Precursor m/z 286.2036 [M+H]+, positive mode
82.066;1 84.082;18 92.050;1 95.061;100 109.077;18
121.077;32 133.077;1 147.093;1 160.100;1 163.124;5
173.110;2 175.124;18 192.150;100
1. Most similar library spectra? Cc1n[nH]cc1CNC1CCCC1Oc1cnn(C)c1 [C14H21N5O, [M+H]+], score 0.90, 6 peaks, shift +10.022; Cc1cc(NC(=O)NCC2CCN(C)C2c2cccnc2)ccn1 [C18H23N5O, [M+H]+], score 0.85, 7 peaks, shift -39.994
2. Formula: C16H23N5
3. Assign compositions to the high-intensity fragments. 192.150 C11H18N3+, 175.124 C11H15N2+, 163.124 C10H15N2+, 121.077 C7H9N2+, 109.077 C6H9N2+, 95.061 C5H7N2+, 84.082 C5H10N+
4. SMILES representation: C(c1c[nH]nc1C)N1CCC(CNc2cc(C)ccn2)C1
5. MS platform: Bruker timsTOF Pro 2
6. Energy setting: 40 eV
